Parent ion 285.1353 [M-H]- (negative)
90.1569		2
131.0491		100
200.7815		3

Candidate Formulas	C15H18N4O2 (-1.4 ppm), C8H23FN6S2 (+5.6 ppm), C8H23N4O5P (+6.9 ppm), C14H23ClN2O2 (-7.8 ppm); 23 CHNOPSFCl formulas within 10 ppm
Formula	C15H18N4O2
Rdbe	9
Smiles	NC(=O)Nc1ccc(-c2noc(CC3CCCC3)n2)cc1
Name	{4-[5-(cyclopentylmethyl)-1,2,4-oxadiazol-3-yl]phenyl}urea
Instrument	Bruker timsTOF Pro 2
Collision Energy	60 eV
Ccs	200.8
